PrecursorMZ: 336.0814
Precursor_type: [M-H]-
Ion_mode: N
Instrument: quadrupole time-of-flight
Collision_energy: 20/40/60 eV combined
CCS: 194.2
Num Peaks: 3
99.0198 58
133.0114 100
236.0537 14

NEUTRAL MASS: 337.0885
FORMULA: C18H15N3O2S
PRECURSOR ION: C18H14N3O2S-
FRAGMENTS: 236.0537 C15H10NS-, 99.0198 C3H3N2O2-
SMILES: NC(=O)CNC(=O)c1sc(-c2ccccc2)nc1-c1ccccc1
